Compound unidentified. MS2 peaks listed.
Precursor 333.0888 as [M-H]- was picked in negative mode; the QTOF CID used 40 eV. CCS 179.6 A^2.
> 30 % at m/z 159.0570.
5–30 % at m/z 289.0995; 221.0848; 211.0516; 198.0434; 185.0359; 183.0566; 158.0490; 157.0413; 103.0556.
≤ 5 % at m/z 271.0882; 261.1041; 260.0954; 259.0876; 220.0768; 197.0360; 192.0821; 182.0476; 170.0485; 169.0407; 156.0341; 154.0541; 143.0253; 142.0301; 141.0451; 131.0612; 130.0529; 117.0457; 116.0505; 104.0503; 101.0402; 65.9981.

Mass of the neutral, [M-H]- basis: 333.0888 + 1.0073 = 334.0961 Da
Considering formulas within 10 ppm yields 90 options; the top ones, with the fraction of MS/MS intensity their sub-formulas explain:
C16H15FN2O5 -1.3 ppm, 93%
C10H16FN6O4P +1.8 ppm, 90%
C19H14N2O4 +2.2 ppm, 94%
C9H15FN8O3S -3.3 ppm, 88%
C9H12F2N8O4 +3.3 ppm, 97%
Candidate C19H14N2O4 preferred (+2.2 ppm, RDBE 14); candidates such as C9H12F2N8O4 achieve the same coverage only with more heteroatom kinds.
Interpreting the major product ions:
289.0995 C18H13N2O2-, loss of carbon dioxide (CO2)
221.0848 C15H11NO-, loss of C4H2NO3
211.0516 C12H7N2O2-, loss of C7H6O2
198.0434 C11H6N2O2-, loss of C8H7O2
185.0359 C10H5N2O2-, loss of C9H8O2
183.0566 C11H7N2O-, loss of C8H6O3
159.0570 C9H7N2O-, loss of C10H6O3
158.0490 C9H6N2O-, loss of C10H7O3
157.0413 C9H5N2O-, loss of C10H8O3
Annotated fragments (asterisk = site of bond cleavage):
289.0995 *c1ccccc1CC(*)C(=O)Nc1cccc(-c2cnco2)c1
211.0516 *CC(*)C(=O)Nc1cccc(-c2cnco2)c1
198.0434 *C(*)C(=O)Nc1cccc(-c2cnco2)c1
185.0359 *C(=O)Nc1cccc(-c2cnco2)c1
Spectrum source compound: O=C1OC(C(=O)Nc2cccc(-c3cnco3)c2)Cc2ccccc21, C19H14N2O4.
Remember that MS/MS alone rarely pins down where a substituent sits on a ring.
